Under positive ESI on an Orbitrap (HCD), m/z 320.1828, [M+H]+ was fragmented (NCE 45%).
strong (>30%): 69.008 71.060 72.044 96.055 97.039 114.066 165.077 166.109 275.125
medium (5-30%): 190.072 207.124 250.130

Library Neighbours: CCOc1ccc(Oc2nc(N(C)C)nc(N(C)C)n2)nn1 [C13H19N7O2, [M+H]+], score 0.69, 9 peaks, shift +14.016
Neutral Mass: 319.1757
Candidate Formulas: C14H21N7O2 (-0.5 ppm), C9H21F4N7O (+3.6 ppm), C13H25N3O6 (+3.7 ppm); 11 CHNOPSFCl formulas within 5 ppm
Formula: C14H21N7O2
Smiles: CCCOc1ccc(Oc2nc(NCC)nc(N(C)C)n2)nn1
